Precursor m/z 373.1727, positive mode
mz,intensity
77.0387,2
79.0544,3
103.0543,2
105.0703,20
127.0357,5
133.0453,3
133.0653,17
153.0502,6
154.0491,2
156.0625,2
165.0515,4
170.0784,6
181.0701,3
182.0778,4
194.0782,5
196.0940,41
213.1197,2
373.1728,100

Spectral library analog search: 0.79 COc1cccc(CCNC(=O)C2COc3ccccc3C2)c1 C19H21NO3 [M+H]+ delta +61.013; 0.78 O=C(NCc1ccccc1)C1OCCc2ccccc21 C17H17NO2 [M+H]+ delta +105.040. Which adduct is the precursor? [M+H]+. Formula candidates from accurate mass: C21H22F2N2O2 (+1.3 ppm), C12H28N4O7S (-6.6 ppm), C17H18F2N8 (+8.5 ppm); 81 CHNOPSFCl formulas within 10 ppm. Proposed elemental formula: C21H22F2N2O2. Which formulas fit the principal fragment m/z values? 196.0940 C11H12F2N+; 170.0784 C9H10F2N+; 153.0502 C9H7F2+; 133.0653 C9H9O+; 105.0703 C8H9+. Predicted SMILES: CN1CCC(NC(=O)C2COc3ccccc3C2)C1c1ccc(F)c(F)c1. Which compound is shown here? N-[2-(3,4-difluorophenyl)-1-methylpyrrolidin-3-yl]-3,4-dihydro-2H-1-benzopyran-3-carboxamide. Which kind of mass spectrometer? Bruker timsTOF Pro 2. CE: 20/40/60 eV combined. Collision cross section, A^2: 184.6.
